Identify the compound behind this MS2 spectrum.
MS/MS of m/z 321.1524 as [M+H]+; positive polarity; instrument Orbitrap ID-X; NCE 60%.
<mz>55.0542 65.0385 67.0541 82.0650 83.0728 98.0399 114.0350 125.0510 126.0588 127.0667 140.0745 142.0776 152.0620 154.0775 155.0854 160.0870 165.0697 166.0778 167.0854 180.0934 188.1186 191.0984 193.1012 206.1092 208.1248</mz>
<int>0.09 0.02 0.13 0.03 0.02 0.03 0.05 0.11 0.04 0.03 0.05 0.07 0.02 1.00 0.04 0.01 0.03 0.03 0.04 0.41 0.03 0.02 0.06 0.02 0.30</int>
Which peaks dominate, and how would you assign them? 208.1248 C11H15FN3+; 180.0934 C9H11FN3+; 154.0775 C7H9FN3+; 125.0510 C6H6FN2+; 67.0541 C5H7+. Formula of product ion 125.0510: C6H6FN2+. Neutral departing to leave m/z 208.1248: C5H4FNO. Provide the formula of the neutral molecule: C16H18F2N4O. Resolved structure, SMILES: CCc1ncnc(N2CCC(COc3ccc(F)cn3)C2)c1F. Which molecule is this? 4-ethyl-5-fluoro-6-(3-{[(5-fluoropyridin-2-yl)oxy]methyl}pyrrolidin-1-yl)pyrimidine.
